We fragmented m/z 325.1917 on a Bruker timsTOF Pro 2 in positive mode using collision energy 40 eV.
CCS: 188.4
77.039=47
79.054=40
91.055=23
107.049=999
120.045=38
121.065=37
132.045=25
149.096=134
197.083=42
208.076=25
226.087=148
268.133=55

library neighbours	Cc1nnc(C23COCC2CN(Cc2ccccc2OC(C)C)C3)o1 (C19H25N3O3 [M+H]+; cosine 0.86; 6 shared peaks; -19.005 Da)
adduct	[M+H]+
candidate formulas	C12H26ClFN6O (+1.1 ppm), C17H25FN2O3 (-1.5 ppm), C20H24N2O2 (+2.0 ppm), C18H29O3P (-3.1 ppm), C15H25ClN6 (+4.6 ppm); 27 CHNOPSFCl formulas within 10 ppm
formula	C20H24N2O2
diagnostic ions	91.055 = benzyl/tropylium, 77.039 = phenyl
groups	amide, aniline nitrogen, benzene ring
smiles	c1(NCc2ccccc2OC(C)C)ccc(C(=O)NC2CC2)cc1
name	N-cyclopropyl-4-({[2-(propan-2-yloxy)phenyl]methyl}amino)benzamide
